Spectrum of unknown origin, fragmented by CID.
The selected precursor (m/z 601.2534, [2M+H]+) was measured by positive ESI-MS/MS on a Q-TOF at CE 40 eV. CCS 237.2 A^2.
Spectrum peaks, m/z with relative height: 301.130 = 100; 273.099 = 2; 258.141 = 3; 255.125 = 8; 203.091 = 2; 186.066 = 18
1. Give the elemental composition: C15H16N4O3
2. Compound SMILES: Cc1cc(C(=O)NC2(C(=O)O)CCC2)ccc1-n1cncn1
